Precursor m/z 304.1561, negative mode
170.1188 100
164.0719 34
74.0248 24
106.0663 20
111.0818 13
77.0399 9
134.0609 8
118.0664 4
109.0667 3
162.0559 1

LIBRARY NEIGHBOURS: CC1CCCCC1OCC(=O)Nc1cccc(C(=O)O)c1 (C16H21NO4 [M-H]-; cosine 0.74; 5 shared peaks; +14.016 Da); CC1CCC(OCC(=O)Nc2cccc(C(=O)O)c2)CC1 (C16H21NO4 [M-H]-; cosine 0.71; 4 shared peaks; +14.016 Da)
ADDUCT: [M-H]-
CANDIDATE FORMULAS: C10H23N7O2S (-0.1 ppm), C17H23NO4 (+2.2 ppm), C18H19N5 (-2.2 ppm), C11H24N5O3P (+5.6 ppm), C17H24ClN3 (-8.2 ppm); 18 CHNOPSFCl formulas within 10 ppm
FORMULA: C17H23NO4
GROUPS: carboxylic acid; amide; benzene ring
SMILES: CC1CCCCC1OCC(=O)NCc1cccc(C(=O)O)c1
INSTRUMENT: Bruker timsTOF Pro 2
COLLISION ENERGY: 40 eV
CCS: 175.3
